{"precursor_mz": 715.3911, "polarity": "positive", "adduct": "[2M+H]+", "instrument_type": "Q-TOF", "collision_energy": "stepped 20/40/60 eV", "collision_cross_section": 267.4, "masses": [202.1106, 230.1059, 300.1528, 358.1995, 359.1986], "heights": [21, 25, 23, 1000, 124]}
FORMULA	C17H23N7O2
PRECURSOR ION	C34H47N14O4+
FRAGMENTS	358.1995 C17H24N7O2+
GROUPS	amide, lactam, piperidine, piperazine
SMILES	CCC1C(=O)NCCN1C(=O)C1CCN(c2ccc3nncn3n2)CC1
